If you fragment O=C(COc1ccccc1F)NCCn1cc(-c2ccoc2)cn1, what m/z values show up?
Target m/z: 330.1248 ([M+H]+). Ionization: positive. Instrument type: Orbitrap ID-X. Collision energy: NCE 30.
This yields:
196.0766:100 85.0519:22 176.0704:10 148.0754:5 125.0394:3 81.0332:3 44.0493:3 330.1247:2
